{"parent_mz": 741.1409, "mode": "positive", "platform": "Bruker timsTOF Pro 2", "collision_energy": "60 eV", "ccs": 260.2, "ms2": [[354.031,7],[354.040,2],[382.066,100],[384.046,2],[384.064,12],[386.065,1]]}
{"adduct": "[2M+Na]+", "neutral_mass": "359.0762", "formula": "C17H17N3O2S2"}
